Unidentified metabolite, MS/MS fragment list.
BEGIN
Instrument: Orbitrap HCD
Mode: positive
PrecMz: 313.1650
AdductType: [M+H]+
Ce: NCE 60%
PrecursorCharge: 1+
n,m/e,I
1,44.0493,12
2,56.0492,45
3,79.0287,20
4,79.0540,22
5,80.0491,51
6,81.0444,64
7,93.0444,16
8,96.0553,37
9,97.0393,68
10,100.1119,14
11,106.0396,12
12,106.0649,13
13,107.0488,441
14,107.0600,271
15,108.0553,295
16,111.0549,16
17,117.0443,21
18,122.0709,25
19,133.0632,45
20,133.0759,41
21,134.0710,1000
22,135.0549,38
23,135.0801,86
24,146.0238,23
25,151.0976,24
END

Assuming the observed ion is [M+H]+, M is 313.1650 - 1.0073 = 312.1577 Da.
16 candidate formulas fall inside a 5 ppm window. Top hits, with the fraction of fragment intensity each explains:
C12H21ClN8 -0.2 ppm, 78%
C10H17FN10O +2.1 ppm, 99%
C17H20N4O2 -2.9 ppm, 100%
Since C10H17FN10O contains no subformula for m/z 146.0238, and C17H20N4O2 yields C8H4NO2+, the latter is preferred.
Consensus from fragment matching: C17H20N4O2 (-2.9 ppm error, RDBE 10).
Assign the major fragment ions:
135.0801 C9H11O+, loss of C8H10N4O
134.0710 C7H8N3+, loss of C10H13NO2
108.0553 C5H6N3+, loss of C12H15NO2
107.0600 C6H7N2+, loss of C11H14N2O2
107.0488 C7H7O+, loss of C10H14N4O; hydroxybenzyl
97.0393 C4H5N2O+, loss of C13H16N2O
81.0444 C4H5N2+, loss of C13H16N2O2
Explained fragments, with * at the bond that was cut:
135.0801 *Cc1ccc(OCC)cc1
134.0710 *C1CN(c2cnccn2)C1
97.0393 *C(=O)NC1CN(*)C1
81.0444 *c1cnccn1
Identity: 2-(4-ethoxyphenyl)-N-[1-(pyrazin-2-yl)azetidin-3-yl]acetamide, C17H20N4O2, structure CCOc1ccc(CC(=O)NC2CN(c3cnccn3)C2)cc1.
